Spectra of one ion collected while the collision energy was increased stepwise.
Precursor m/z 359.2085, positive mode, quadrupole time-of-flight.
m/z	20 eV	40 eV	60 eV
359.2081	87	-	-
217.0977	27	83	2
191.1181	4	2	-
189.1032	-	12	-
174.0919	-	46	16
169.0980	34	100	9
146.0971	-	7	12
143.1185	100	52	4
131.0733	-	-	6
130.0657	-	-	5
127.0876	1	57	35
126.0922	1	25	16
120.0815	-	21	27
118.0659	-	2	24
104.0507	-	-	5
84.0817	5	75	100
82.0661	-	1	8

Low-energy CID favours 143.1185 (C7H15N2O+), whereas high-energy CID favours 84.0817 (C5H10N+).
ADDUCT: [M+H]+
FORMULA: C19H26N4O3
NAME: 3-acetamido-N-(5-methyl-2-oxo-1-phenylpyrrolidin-3-yl)piperidine-1-carboxamide
SMILES: C1CCC(NC(C)=O)CN1C(=O)NC1CC(C)N(c2ccccc2)C1=O
